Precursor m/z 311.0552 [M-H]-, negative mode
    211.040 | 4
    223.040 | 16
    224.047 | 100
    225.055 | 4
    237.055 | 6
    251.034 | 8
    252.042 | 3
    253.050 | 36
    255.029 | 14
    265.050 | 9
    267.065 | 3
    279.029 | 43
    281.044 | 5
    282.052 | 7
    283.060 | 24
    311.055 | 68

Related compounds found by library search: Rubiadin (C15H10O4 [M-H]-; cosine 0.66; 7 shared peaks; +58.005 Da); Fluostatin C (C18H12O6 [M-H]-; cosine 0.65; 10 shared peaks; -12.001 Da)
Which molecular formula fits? C17H12O6
RDBE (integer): 12
Putative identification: aloesaponarin I
Predicted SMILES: COC(=O)c1c(O)cc2c(c1C)C(=O)c1c(O)cccc1C2=O
Organisms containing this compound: Aloe debrana, Aloe trichosantha and 28 more
Instrument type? Orbitrap ID-X
Energy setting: 45% (normalized)
